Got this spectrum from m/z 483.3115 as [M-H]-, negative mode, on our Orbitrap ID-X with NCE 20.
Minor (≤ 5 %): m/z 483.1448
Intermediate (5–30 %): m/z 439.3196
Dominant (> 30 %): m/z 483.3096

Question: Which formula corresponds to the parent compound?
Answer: C30H44O5
Question: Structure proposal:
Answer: CC(=CCCC(C(=O)O)C1CCC2(C)C3=C(CCC12C)C1(C)CCC(=O)C(C)(C)C1CC3)C(=O)O
Question: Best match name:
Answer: (24E)-3-Oxolanosta-8,24-diene-21,26-dioic acid
